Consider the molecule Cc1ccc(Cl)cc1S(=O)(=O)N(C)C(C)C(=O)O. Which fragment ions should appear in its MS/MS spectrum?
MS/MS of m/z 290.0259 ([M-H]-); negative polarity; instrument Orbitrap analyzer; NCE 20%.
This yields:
Strong: m/z 188.9776 [C7H6ClO2S-]
Medium: m/z 125.0158 [C7H6Cl-] 218.0041 [C8H9ClNO2S-] 290.0254 [C11H13ClNO4S-]
Weak: m/z 64.9697 [HO2S-]
